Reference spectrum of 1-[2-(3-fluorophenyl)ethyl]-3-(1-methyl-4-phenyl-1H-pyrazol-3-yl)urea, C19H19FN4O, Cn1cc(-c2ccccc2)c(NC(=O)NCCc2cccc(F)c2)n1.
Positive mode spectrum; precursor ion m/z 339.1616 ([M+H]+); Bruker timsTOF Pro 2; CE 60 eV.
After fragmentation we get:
strong (>30%): 77.039 [C6H5+] 103.055 [C8H7+] 123.061 [C8H8F+]
medium (5-30%): 117.058 128.050 [C9H6N+] 130.065 [C9H8N+] 141.045 [C9H5N2+] 142.053 [C9H6N2+] 155.061 [C10H7N2+] 157.074 [C10H9N2+] 167.048
CCS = 178.6
